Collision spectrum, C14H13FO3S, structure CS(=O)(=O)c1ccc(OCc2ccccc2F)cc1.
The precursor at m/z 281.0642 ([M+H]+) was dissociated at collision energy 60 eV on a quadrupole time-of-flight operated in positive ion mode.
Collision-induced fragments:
83.029 [44.4]; 89.039 [4.4]; 109.045 [100.0]; 133.045 [2.1]; 152.062 [6.6].
Collision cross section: 165.7
